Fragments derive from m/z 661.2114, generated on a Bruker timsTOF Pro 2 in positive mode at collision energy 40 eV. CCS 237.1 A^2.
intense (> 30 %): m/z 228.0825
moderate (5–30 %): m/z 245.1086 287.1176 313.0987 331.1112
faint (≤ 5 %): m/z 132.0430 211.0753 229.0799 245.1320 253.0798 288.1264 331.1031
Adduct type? [2M+H]+. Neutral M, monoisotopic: 330.1016. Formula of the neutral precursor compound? C17H15FN2O4. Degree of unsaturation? 11. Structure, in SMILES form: O=C(O)CC(=O)NCc1cccc(NC(=O)c2cccc(F)c2)c1.
